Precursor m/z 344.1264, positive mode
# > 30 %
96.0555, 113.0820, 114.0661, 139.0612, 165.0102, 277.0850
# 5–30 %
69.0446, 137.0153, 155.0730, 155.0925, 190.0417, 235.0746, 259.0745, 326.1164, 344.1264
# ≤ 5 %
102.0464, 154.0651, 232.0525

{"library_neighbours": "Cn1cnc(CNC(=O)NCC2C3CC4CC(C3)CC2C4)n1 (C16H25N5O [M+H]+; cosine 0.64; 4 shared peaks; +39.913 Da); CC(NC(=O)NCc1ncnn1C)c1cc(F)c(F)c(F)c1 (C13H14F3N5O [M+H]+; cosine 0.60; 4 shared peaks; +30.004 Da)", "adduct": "[M+H]+", "neutral_mass": "343.1200", "candidate_formulas": "C15H22NO6P (+1.9 ppm), C14H24ClF2NO2S (+2.0 ppm), C17H18ClN5O (-2.5 ppm), C18H21N3S2 (+4.2 ppm); 35 CHNOPSFCl formulas within 5 ppm", "formula": "C17H18ClN5O", "groups": "amide, benzene ring, aryl chloride", "smiles": "Cn1cnc(CNC(=O)CC(c2ccc(Cl)cc2)n2cccc2)n1", "instrument": "Orbitrap ID-X", "collision_energy": "stepped or merged NCE 15/20/60"}
